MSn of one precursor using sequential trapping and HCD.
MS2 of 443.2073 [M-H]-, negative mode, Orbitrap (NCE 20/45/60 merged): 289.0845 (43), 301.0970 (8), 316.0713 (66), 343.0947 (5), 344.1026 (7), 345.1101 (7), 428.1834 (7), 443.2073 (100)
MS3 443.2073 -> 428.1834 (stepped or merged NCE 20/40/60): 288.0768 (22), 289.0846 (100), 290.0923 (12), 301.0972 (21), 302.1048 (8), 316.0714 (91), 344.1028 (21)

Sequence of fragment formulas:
C26H27N4O3- -(CH3)-> C25H24N4O3-
{"formula": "C26H28N4O3", "smiles": "COc1ccc2[nH]cc(C=C3C(=O)Nc4ccc(NC(=O)CCN5CCCCC5)cc43)c2c1"}
